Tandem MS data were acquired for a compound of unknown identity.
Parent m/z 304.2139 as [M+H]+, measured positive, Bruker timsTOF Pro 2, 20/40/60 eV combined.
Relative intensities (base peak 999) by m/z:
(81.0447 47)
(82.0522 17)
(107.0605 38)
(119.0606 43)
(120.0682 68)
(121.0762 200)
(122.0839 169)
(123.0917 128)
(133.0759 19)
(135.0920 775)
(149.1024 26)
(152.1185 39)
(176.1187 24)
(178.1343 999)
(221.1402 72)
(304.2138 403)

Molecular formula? C16H25N5O. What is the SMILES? CCCCc1noc(C(C)NCC2CCCn3ccnc32)n1.
